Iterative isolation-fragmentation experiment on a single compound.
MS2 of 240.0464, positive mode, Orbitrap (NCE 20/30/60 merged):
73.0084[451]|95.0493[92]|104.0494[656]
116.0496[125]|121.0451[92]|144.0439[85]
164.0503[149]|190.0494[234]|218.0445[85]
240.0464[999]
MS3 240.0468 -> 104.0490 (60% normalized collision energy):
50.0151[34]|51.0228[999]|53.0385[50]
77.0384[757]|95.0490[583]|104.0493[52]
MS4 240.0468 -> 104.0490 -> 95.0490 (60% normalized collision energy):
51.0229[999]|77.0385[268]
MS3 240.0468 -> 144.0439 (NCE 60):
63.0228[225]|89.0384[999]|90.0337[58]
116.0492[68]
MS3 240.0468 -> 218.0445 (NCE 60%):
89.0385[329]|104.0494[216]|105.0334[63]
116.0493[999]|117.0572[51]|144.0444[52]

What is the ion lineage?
C11H8F2NO3+ -(C2H2F2O2)-> C9H6NO+
adduct: [M+H]+
formula: C11H7F2NO3
smiles: O=C(O)c1oc(-c2ccccc2)nc1C(F)F
